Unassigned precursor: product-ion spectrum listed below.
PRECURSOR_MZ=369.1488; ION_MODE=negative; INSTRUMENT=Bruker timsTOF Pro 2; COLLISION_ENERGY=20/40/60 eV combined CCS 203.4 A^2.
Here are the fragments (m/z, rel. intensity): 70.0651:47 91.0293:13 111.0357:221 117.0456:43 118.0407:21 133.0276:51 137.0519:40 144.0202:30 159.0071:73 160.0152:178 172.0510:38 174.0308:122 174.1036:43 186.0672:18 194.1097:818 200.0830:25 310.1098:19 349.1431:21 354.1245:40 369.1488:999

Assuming [M-H]-, subtracting the adduct gives 369.1488 + 1.0073 = 370.1561 Da for the neutral.
Of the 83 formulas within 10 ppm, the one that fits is C18H19FN6O2 (+2.0 ppm, RDBE 12).
Peak-by-peak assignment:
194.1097 C10H13FN3-, loss of C8H5N3O2
174.1036 C10H12N3-, loss of C8H6FN3O2
174.0308 C8H4N3O2-, loss of C10H14FN3
160.0152 C7H2N3O2-, loss of C11H16FN3
117.0456 C7H5N2-, loss of C11H13FN4O2
111.0357 C5H4FN2-, loss of C13H14N4O2
70.0651 C4H8N-, loss of C14H10FN5O2
Verdict: N-(5-cyano-6-methoxypyridin-3-yl)-4-(3-fluoropyridin-2-yl)-1,4-diazepane-1-carboxamide, formula C18H19FN6O2, SMILES COc1ncc(NC(=O)N2CCCN(c3ncccc3F)CC2)cc1C#N.
